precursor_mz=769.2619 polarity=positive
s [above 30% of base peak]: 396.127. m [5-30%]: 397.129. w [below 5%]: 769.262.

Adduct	[2M+Na]+
Formula	C15H18F3N5O3
Instrument	Bruker timsTOF Pro 2
Collision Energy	20 eV
Ccs	253.0
